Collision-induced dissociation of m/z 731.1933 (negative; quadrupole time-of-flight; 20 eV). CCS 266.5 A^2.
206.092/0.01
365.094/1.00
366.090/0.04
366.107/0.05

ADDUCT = [2M-H]-
FORMULA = C15H18N4O5S
SMILES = Cc1noc(C)c1S(=O)(=O)N1CCN(C(=O)c2ccc(O)nc2)CC1
NAME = 5-{4-[(3,5-dimethyl-1,2-oxazol-4-yl)sulfonyl]piperazine-1-carbonyl}pyridin-2-ol
